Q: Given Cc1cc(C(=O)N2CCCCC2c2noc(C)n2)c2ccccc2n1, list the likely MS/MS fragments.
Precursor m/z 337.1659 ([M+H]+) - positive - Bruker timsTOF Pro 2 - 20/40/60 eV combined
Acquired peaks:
strong (>30%): 142.066 143.073 337.167
medium (5-30%): 115.055 170.060 185.071 212.083 253.134
weak (<5%): 101.039 116.052 140.050 159.092 160.076 169.078 187.087 225.103 225.139
